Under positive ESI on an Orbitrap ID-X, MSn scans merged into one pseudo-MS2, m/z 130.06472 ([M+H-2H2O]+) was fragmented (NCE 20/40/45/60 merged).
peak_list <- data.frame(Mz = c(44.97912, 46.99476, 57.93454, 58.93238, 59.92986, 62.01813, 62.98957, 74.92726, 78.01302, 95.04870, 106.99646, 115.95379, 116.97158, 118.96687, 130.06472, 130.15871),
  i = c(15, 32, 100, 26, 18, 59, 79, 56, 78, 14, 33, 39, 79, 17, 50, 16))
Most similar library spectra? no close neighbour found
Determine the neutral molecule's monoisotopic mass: 165.0790
Candidate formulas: C9H11NO2 (-2.5 ppm), C4H12ClN5 (+2.7 ppm)
Formula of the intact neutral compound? C9H11NO2
Likely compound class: Carboxylic acids and derivatives / Amino acids, peptides, and analogues
Substance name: D-phenylalanine
Output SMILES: C(=O)(O)C(N)Cc1ccccc1
Biological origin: Caenorhabditis elegans, Escherichia coli and 27 more
